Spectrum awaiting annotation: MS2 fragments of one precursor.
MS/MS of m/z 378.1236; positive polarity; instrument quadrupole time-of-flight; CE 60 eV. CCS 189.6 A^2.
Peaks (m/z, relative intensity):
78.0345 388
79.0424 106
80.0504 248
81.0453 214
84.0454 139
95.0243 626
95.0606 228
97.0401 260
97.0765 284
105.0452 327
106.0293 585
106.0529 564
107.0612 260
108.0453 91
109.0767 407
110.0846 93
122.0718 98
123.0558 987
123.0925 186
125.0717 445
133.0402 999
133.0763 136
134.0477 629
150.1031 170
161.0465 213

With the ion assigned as [M+H]+, the free molecule has mass 378.1236 - 1.0073 = 377.1163.
Of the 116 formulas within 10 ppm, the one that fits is C16H19N5O4S (+1.5 ppm, RDBE 10).
Assigned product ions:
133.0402 C7H5N2O+, loss of C9H15N3O3S
125.0717 C6H9N2O+, loss of C10H11N3O3S
123.0558 C6H7N2O+, loss of C10H13N3O3S
109.0767 C6H9N2+, loss of C10H11N3O4S
106.0529 C6H6N2+, loss of C10H14N3O4S
106.0293 C6H4NO+, loss of C10H16N4O3S
105.0452 C6H5N2+, loss of C10H15N3O4S
95.0243 C4H3N2O+, loss of C12H17N3O3S
78.0345 C5H4N+, loss of C11H16N4O4S
For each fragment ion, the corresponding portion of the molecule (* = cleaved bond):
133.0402 *c1cnc2onc(C)c2c1
125.0717 *OC(*)c1cnn(CC)c1
123.0558 *OC(*)c1cnn(CC)c1
109.0767 *C(*)c1cnn(CC)c1
The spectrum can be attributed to N-[(2R,3S)-2-(1-ethyl-1H-pyrazol-4-yl)oxolan-3-yl]-3-methyl-[1,2]oxazolo[5,4-b]pyridine-5-sulfonamide, C16H19N5O4S, CCn1cc(C2OCCC2NS(=O)(=O)c2cnc3onc(C)c3c2)cn1.
